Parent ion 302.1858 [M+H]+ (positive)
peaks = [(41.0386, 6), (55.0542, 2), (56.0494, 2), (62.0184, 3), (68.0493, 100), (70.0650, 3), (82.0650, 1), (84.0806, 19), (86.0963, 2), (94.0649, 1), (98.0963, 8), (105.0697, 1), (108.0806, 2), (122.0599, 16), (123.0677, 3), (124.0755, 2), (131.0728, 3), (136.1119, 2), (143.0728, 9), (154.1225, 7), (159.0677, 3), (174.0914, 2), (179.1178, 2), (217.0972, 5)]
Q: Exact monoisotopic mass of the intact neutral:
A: 301.1790
Q: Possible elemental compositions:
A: C14H27ClF3N (+0.4 ppm), C17H23N3O2 (-1.7 ppm), C8H25FN7O2P (-2.0 ppm), C9H25ClFN7O (-2.6 ppm), C12H23F4N3O (+2.7 ppm); 9 CHNOPSFCl formulas within 5 ppm
Q: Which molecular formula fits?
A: C17H23N3O2
Q: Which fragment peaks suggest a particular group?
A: 84.0806 = tetrahydropyridinium (piperidine type)
Q: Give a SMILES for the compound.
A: COc1ccc(NC(=O)NCC#CCN2CCCCC2)cc1
Q: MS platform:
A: Orbitrap ID-X
Q: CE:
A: NCE 60
